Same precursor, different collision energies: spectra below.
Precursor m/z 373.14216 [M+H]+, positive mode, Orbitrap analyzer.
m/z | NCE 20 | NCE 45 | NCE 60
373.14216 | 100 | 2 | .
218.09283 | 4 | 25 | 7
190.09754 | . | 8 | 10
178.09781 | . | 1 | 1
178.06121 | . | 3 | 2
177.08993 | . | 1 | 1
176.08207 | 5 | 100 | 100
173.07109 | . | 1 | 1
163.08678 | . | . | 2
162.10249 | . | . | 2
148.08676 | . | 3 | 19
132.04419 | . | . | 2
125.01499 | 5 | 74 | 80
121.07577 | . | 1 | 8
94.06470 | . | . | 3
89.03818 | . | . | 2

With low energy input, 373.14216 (C19H22ClN4O2+) is the prominent product ion; with high energy input, 176.08207 (C9H10N3O+) is.
fragments: 218.09283 C11H12N3O2+, 176.08207 C9H10N3O+, 148.08676 C8H10N3+, 125.01499 C7H6Cl+
formula: C19H21ClN4O2
smiles: C(CC(=O)N(C)Cc1ccc(Cl)cc1)c1c(C)nc2cc(=O)[nH]n2c1C
